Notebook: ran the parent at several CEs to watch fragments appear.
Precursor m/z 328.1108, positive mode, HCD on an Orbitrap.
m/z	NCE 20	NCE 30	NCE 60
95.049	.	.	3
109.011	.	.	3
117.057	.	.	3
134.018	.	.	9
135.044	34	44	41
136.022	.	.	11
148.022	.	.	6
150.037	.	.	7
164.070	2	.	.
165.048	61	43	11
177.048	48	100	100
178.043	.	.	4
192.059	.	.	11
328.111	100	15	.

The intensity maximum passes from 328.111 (C17H18N3O2S+) at low energy to 177.048 (C9H9N2S+) at high energy.
{"adduct": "[M+H]+", "fragments": "192.059 C9H10N3S+; 177.048 C9H9N2S+; 165.048 C8H9N2S+; 135.044 C8H7O2+", "formula": "C17H17N3O2S", "smiles": "COc1ccccc1C(=O)NCc1cc(-c2cccs2)nn1C"}
